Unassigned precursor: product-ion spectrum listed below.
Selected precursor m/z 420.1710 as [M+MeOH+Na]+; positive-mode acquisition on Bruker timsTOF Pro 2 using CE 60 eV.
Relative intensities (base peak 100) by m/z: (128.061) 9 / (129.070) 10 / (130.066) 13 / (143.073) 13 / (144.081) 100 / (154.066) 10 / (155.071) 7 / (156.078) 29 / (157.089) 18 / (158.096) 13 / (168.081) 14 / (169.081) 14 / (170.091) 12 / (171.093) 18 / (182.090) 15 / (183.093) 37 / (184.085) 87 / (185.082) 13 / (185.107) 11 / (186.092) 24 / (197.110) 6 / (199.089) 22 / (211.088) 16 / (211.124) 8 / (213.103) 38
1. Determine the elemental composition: C21H20FN3O2
2. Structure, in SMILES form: O1CCC(CNC(=O)c2c[nH]nc2-c2ccc(F)cc2)C1c1ccccc1
